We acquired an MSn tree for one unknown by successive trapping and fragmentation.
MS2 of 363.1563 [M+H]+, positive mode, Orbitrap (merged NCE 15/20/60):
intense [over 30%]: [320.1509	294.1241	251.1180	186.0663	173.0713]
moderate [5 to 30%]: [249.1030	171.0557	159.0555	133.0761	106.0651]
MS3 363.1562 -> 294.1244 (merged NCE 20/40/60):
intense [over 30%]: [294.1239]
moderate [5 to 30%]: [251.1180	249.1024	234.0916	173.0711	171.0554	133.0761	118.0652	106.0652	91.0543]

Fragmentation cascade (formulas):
C19H19N6O2+ -(C2H3N3)-> C17H16N3O2+
formula: C19H18N6O2
smiles: n1(Cc2ccccc2C(=O)Nc2ccc3c(c2)CCN3C(N)=O)cncn1
